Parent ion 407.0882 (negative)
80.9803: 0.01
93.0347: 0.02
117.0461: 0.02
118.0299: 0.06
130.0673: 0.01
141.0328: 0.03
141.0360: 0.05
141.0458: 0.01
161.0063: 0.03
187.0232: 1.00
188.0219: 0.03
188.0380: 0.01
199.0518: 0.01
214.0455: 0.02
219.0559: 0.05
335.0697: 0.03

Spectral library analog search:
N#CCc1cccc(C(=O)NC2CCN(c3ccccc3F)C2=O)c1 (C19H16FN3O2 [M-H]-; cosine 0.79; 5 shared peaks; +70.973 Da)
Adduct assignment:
[M-H]-
Which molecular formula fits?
C22H17FN2O3S
Which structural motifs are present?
amide, lactam, benzene ring, piperazine, thiophene, aryl fluoride
Common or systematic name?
3-(2-fluorophenyl)-4-{4H-thieno[3,2-c]chromene-2-carbonyl}piperazin-2-one
Best-matching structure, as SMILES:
C1Oc2ccccc2-c2sc(C(=O)N3CCNC(=O)C3c3ccccc3F)cc21
Which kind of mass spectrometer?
Bruker timsTOF Pro 2
CE:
40 eV
CCS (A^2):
192.9
